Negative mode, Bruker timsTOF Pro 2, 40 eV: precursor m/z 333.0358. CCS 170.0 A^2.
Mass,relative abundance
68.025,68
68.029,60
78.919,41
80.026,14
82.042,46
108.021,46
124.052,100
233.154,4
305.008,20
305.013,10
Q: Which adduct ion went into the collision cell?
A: [M-H]-
Q: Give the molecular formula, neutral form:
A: C14H15BrN4O
Q: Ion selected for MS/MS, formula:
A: C14H14BrN4O-
Q: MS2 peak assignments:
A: 108.021 C4H2N3O-, 82.042 C3H4N3-, 68.025 C2H2N3-
Q: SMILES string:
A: O=C(Cn1cncn1)NC1(c2cccc(Br)c2)CCC1
